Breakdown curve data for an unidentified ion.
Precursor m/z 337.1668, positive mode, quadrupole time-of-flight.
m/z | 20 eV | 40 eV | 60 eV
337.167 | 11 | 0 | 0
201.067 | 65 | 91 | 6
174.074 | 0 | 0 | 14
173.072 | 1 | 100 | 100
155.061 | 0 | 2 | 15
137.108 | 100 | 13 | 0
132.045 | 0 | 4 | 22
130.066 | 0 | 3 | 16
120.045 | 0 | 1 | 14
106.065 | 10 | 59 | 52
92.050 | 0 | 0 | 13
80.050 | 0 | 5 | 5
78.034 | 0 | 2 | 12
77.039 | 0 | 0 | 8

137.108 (C8H13N2+) rules the low-energy spectrum, and 173.072 (C10H9N2O+) rules the high-energy one.
1. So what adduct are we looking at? [M+H]+
2. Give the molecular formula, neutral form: C19H20N4O2
3. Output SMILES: CC(c1ccccn1)N(C)C(=O)CCc1nc2ccccc2c(=O)[nH]1
